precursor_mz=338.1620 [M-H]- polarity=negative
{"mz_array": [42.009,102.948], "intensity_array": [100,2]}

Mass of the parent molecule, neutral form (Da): 339.1695
Candidate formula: C18H21N5O2
Write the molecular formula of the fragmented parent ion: C18H20N5O2-
What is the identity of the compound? N-[4-(benzyloxy)-3-ethoxybenzyl]-1-methyl-1H-tetrazol-5-amine
Structural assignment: CCOc1cc(CNc2nnnn2C)ccc1OCc1ccccc1
MS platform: Orbitrap ID-X
Energy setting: NCE 60%
